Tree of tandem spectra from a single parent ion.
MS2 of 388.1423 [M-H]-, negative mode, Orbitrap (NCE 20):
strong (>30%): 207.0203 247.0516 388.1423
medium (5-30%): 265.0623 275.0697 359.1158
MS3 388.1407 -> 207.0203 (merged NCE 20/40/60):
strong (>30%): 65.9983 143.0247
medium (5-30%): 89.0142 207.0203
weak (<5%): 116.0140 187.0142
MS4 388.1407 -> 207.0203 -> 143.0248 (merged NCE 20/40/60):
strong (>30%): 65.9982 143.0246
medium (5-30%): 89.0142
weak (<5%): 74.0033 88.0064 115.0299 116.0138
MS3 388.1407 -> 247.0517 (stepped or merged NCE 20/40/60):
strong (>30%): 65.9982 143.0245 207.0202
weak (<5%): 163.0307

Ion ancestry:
C18H19FN5O4- -(C6H16FN3O2)-> C12H3N2O2-
- What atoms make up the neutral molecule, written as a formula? C18H20FN5O4
- What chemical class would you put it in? Diazanaphthalenes / Naphthyridines
- Connectivity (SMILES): CON=C1CN(c2nc3c(cc2F)c(=O)c(C(=O)O)cn3C2CC2)CC1CN
- Record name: Gemifloxacin
